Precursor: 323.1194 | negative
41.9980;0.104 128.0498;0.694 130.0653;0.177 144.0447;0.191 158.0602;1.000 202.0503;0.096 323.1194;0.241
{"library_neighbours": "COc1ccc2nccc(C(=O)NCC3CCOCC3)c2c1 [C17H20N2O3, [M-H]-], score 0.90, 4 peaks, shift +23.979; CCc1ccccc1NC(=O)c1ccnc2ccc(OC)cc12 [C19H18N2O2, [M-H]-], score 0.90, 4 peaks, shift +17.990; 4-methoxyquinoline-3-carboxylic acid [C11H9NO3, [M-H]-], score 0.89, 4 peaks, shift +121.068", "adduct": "[M-H]-", "candidate_formulas": "C11H18F6N2O2 (-1.8 ppm), C19H17FN2O2 (-2.3 ppm), C14H26ClO4P (+2.9 ppm), C12H22F2N4S2 (+4.0 ppm); 25 CHNOPSFCl formulas within 5 ppm", "formula": "C19H17FN2O2", "fragments": "158.0602 C10H8NO-; 144.0447 C9H6NO-; 130.0653 C9H8N-; 128.0498 C9H6N-; 41.9980 CNO-", "smiles": "COc1ccc2nccc(C(=O)NCCc3ccc(F)cc3)c2c1", "instrument": "Orbitrap ID-X", "collision_energy": "NCE 30%"}
